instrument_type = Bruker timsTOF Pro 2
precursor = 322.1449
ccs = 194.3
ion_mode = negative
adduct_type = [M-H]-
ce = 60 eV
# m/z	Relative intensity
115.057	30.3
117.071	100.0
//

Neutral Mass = 323.1521
Precursor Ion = C20H20NO3-
Fragments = 117.071 C9H9-; 115.057 C9H7-
Formula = C20H21NO3
Rdbe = 11
Groups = carboxylic acid; amide; benzene ring; pyrrolidine
Smiles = Cc1cccc(C(=O)N2CC(C(=O)O)C(c3ccccc3)C2)c1C
Name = rac-(3R,4R)-1-(2,3-dimethylbenzoyl)-4-phenylpyrrolidine-3-carboxylic acid
